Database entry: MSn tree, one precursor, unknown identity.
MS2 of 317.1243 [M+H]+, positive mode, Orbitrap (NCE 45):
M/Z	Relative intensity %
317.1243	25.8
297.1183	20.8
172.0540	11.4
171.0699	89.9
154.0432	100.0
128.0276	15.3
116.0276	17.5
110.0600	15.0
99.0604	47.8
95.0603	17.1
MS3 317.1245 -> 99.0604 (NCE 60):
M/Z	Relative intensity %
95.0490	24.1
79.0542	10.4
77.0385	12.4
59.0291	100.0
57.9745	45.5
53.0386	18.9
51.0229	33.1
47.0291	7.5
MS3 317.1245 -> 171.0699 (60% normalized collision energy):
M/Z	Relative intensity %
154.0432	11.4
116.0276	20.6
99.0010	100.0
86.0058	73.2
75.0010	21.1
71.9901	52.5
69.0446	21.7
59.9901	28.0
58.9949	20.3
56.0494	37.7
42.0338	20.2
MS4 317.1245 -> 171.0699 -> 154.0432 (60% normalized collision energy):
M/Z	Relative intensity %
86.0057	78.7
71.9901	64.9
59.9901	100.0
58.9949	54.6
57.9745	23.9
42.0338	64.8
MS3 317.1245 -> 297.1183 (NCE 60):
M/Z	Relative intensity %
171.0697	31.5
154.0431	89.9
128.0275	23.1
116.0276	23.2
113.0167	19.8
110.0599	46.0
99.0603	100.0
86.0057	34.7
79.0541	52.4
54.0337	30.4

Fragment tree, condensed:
C13H19F2N4OS+ -(C7H11FN4OS)-> C6H8F+
C13H19F2N4OS+ -(C7H8F2O)-> C6H11N4S+ -(H3N)-> C6H8N3S+
C13H19F2N4OS+ -(FH)-> C13H18FN4OS+
- From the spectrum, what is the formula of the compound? C13H18F2N4OS
- Resolved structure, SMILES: Cc1nnc(N2CC(NC(=O)C3CCC(F)(F)CC3)C2)s1
